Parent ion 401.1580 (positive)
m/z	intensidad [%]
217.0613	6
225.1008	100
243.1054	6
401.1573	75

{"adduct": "[M+Na]+", "candidate_formulas": "C21H22N4O3 (-1.1 ppm), C14H28ClN6O2P (-3.2 ppm), C14H27FN6OS2 (+4.2 ppm), C17H18N10O (+6.0 ppm); 86 CHNOPSFCl formulas within 10 ppm", "formula": "C21H22N4O3", "smiles": "COc1ccc(-c2nc(CNc3cc(C(=O)NC4CC4)ccc3C)no2)cc1", "instrument": "Bruker timsTOF Pro 2", "collision_energy": "20/40/60 eV combined", "ccs": "205.8"}
